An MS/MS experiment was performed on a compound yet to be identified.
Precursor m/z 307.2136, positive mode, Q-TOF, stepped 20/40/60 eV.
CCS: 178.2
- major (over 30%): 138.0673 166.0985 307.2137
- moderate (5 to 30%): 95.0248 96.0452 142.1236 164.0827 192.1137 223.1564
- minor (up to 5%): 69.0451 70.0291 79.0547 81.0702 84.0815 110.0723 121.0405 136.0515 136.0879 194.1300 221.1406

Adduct [M+H]+ -> M = 307.2136 - 1.0073 = 306.2063 Da
A 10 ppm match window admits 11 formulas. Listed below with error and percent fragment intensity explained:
C9H26N10S +0.2 ppm, 94%
C13H27FN4O3 -1.3 ppm, 99%
C16H26N4O2 +2.4 ppm, 100%
C14H31N2O3P -3.0 ppm, 93%
In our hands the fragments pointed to C16H26N4O2: +2.4 ppm, RDBE 6.
Which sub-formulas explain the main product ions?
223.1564 C11H19N4O+, loss of C5H8O
166.0985 C8H12N3O+, loss of C8H15NO
164.0827 C8H10N3O+, loss of C8H17NO
142.1236 C8H16NO+, loss of C8H11N3O
138.0673 C6H8N3O+, loss of C10H19NO
96.0452 C5H6NO+, loss of C11H21N3O
95.0248 C4H3N2O+, loss of C12H24N2O
Result: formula C16H26N4O2, SMILES CCOc1ccnc(N2CCN(CCC3CCCO3)CC2)n1
